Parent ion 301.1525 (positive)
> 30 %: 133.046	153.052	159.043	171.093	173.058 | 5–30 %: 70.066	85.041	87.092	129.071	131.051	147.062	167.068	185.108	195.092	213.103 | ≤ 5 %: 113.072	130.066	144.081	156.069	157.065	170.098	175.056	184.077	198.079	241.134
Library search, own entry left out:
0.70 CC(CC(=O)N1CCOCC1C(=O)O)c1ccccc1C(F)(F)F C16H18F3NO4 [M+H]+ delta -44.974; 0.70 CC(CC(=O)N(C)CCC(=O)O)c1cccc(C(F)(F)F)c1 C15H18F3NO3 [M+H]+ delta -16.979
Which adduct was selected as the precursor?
[M+H]+
Formulas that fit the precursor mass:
C15H19F3N2O (+0.9 ppm), C12H26ClFN2OS (+4.6 ppm), C11H26FN2O2PS (+5.2 ppm), C14H27Cl2FO (+9.7 ppm); 29 CHNOPSFCl formulas within 10 ppm
Which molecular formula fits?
C15H19F3N2O
Assigned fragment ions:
213.103 C13H13N2O+, 173.058 C9H8F3+, 159.043 C8H6F3+
Identify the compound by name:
1-(3-aminopyrrolidin-1-yl)-3-[2-(trifluoromethyl)phenyl]butan-1-one
Structural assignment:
FC(F)(F)c1ccccc1C(C)CC(=O)N1CCC(N)C1
Which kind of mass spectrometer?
Bruker timsTOF Pro 2
CE:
40 eV
CCS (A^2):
161.3
